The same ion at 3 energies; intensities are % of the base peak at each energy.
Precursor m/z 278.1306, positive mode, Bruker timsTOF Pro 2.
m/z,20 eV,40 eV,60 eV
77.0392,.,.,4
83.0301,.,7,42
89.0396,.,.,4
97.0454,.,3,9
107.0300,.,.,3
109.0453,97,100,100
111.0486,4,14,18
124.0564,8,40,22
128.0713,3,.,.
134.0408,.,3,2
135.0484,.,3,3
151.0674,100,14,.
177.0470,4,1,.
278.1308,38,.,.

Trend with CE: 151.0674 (C8H8FN2+) dominant early, 109.0453 (C7H6F+) dominant late.
1. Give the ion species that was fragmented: [M+H]+
2. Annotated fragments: 151.0674 C8H8FN2+, 109.0453 C7H6F+
3. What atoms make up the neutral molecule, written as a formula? C14H16FN3O2
4. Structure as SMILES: N(CC1CCCO1)c1nc(Cc2ccc(F)cc2)no1
5. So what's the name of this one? 3-[(4-fluorophenyl)methyl]-N-[(oxolan-2-yl)methyl]-1,2,4-oxadiazol-5-amine
